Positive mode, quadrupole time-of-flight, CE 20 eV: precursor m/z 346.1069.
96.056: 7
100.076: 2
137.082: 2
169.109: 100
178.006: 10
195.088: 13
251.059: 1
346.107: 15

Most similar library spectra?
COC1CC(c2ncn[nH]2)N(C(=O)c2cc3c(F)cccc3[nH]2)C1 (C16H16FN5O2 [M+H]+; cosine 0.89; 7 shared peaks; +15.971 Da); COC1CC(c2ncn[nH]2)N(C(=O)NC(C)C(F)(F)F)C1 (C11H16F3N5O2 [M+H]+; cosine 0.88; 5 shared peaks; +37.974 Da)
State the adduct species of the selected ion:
[M+H]+
Formula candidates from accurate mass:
C16H16ClN5O2 (+1.1 ppm), C15H24NO2PS2 (+2.9 ppm), C13H22ClF2NO3S (+5.6 ppm), C12H22F2NO4PS (+6.1 ppm), C13H20ClN5O2S (-8.7 ppm); 76 CHNOPSFCl formulas within 10 ppm
From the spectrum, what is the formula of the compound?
C16H16ClN5O2
Can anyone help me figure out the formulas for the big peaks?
195.088 C8H11N4O2+; 178.006 C9H5ClNO+; 169.109 C7H13N4O+; 96.056 C4H6N3+
Output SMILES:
COC1CC(c2ncn[nH]2)N(C(=O)c2cc3ccc(Cl)cc3[nH]2)C1
